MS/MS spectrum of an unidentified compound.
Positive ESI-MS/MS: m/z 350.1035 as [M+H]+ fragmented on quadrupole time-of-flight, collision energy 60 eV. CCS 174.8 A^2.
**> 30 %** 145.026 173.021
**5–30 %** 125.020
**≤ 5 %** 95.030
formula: C15H18F3NO3S
smiles: CS(=O)(=O)CC1CCN(C(=O)c2cc(C(F)F)ccc2F)CC1
